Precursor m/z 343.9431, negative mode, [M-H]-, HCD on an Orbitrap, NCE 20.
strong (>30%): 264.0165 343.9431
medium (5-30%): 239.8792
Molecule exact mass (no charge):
344.9493
Elemental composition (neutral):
C12H12BrNO2S2
Best-matching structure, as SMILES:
Cc1ccccc1CNS(=O)(=O)c1ccc(Br)s1
